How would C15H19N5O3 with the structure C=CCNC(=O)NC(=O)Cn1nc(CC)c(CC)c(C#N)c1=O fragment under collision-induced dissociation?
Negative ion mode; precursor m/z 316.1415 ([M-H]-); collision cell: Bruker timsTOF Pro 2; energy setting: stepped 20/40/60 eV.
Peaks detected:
78.0354:103 99.0194:33[C3H3N2O2-] 132.0454:59[C8H6NO-] 133.0414:149[C7H5N2O-] 145.0404:29[C8H5N2O-] 145.0771:136[C9H9N2-] 147.0565:205[C8H7N2O-] 161.0358:251 162.0806:111 170.0718:51[C10H8N3-] 171.0805:119 172.0884:78[C10H10N3-] 190.0986:170[C10H12N3O-] 216.0773:135[C11H10N3O2-] 233.1047:999[C11H13N4O2-] 316.1404:69[C15H18N5O3-]
